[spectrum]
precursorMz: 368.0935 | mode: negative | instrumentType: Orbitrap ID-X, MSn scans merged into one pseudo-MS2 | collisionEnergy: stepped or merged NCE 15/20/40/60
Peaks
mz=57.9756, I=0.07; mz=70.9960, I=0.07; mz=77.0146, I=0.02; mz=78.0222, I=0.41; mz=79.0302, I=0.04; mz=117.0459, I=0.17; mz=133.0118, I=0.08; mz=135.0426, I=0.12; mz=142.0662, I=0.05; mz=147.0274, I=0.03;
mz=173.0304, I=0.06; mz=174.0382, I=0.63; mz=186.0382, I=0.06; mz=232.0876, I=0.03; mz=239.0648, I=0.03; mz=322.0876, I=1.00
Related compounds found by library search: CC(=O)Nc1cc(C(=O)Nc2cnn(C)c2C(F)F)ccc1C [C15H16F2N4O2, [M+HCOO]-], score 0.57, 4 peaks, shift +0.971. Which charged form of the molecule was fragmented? [M+HCOO]-. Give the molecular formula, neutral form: C15H13N7S. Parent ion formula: C16H14N7O2S-. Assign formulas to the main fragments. 322.0876 C15H12N7S-; 186.0382 C11H8NS-; 174.0382 C10H8NS-; 173.0304 C10H7NS-; 135.0426 C4H3N6-. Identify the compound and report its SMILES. c1(NCCc2nc(-c3ccccc3)cs2)ccc2nnnn2n1.
